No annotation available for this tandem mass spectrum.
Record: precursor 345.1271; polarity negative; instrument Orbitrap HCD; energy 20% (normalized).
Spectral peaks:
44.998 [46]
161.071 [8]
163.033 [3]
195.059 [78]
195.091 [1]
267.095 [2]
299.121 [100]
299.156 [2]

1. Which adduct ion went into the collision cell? [M+HCOO]-
2. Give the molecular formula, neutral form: C17H20N2OS
3. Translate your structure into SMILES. c1cccc(CCNC(=S)NCc2ccccc2OC)c1
